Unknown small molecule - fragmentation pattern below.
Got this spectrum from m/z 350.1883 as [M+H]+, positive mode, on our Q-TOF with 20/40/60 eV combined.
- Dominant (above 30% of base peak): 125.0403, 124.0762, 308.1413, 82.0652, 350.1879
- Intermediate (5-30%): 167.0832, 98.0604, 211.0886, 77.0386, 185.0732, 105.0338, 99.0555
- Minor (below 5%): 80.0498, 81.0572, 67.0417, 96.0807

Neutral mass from [M+H]+: 350.1883 - 1.0073 = 349.1810 Da.
formula_candidates=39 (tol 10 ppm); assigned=C18H24FN3O3; error=+2.4 ppm; rdbe=8
Breaking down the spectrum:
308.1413 C15H19FN3O3+, loss of propene (C3H6)
211.0886 C10H12FN2O2+, loss of C8H13NO
185.0732 C8H10FN2O2+, loss of C10H15NO
125.0403 C7H6FO+, loss of C11H19N3O2
124.0762 C7H10NO+, loss of C11H15FN2O2
105.0338 C7H5O+, loss of C11H20FN3O2
98.0604 C5H8NO+, loss of C13H17FN2O2
82.0652 C5H8N+, loss of C13H17FN2O3
77.0386 C6H5+, loss of C12H20FN3O3; phenyl
Give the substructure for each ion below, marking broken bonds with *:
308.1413 *Oc1ccc(CNC(=O)NC(C)c2c(C)noc2C)cc1F
185.0732 *NC(=O)NCc1ccc(O*)c(F)c1
125.0403 *Cc1ccc(O*)c(F)c1
124.0762 *C(C)c1c(C)noc1C
Conclusion: 3-[1-(3,5-dimethyl-1,2-oxazol-4-yl)ethyl]-1-{[3-fluoro-4-(propan-2-yloxy)phenyl]methyl}urea, C18H24FN3O3, CC(C)Oc1ccc(CNC(=O)NC(C)c2c(C)noc2C)cc1F.
